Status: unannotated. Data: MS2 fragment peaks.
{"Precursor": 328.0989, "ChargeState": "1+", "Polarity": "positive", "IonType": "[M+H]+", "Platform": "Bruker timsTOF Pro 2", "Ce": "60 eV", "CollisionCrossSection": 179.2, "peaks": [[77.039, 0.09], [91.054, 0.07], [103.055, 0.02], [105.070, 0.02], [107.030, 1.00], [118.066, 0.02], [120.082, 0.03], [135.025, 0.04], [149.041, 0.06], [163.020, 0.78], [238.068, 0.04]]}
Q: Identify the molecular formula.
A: C18H14FNO4
Q: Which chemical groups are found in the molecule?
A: carboxylic acid; amide; benzene ring; furan; aryl fluoride
Q: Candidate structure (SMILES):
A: Cc1cc(C)c(C(=O)O)cc1NC(=O)c1cc2cccc(F)c2o1
